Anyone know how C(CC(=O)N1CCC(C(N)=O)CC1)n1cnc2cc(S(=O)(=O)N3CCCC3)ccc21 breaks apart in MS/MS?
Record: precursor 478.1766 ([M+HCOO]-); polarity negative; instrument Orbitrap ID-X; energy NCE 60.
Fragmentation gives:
44.998; 100 / 250.065; 29 / 179.999; 9 /
116.038; 4
